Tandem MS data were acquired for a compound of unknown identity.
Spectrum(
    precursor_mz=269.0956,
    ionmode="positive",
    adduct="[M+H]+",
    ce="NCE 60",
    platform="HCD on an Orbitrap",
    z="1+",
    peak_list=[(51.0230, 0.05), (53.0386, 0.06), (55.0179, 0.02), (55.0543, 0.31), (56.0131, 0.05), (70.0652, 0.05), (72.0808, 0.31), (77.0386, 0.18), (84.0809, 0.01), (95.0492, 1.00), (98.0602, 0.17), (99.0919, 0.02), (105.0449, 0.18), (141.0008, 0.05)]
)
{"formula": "C12H16N2O3S", "smiles": "O=C(CNS(=O)(=O)c1ccccc1)N1CCCC1"}
